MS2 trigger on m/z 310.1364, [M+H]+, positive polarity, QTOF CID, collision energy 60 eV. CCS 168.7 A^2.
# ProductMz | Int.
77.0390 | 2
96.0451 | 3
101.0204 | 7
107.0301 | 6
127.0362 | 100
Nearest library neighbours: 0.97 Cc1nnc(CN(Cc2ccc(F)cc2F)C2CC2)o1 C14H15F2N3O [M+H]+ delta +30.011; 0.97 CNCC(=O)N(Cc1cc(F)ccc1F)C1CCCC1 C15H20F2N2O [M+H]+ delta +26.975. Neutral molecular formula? C15H17F2N3O2. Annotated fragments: 127.0362 C7H5F2+. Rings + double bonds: 8. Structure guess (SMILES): CCC(NC(=O)NCc1cc(C)no1)c1cc(F)ccc1F.
